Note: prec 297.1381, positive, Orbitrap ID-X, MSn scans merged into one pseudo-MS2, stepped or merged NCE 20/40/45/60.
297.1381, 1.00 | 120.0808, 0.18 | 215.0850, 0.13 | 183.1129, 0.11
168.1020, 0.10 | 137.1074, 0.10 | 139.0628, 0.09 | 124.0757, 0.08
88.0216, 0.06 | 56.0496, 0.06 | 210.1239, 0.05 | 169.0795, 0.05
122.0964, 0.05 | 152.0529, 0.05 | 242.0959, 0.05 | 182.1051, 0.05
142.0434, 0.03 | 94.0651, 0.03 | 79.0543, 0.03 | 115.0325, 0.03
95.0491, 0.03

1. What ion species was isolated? [M+H]+
2. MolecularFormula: C13H20N4O2S
3. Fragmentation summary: 183.1129 C9H15N2O2+, 168.1020 C9H14NO2+, 139.0628 C7H9NO2+, 137.1074 C8H13N2+, 120.0808 C8H10N+
4. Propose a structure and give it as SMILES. CCc1nsc(N2CCC3(CC2)CC(O)CNC3=O)n1
